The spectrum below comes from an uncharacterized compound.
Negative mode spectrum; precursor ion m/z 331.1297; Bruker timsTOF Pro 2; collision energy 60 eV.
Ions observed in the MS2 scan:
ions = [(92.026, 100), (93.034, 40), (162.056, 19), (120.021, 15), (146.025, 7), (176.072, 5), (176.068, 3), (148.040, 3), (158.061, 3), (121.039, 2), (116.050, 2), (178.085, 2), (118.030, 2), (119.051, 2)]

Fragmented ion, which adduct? [M-H]-. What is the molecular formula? C17H20N2O5. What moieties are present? carboxylic acid; amide; benzene ring. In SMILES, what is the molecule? CCC(NC(=O)c1ccc(OCc2c(C)noc2C)cc1)C(=O)O.
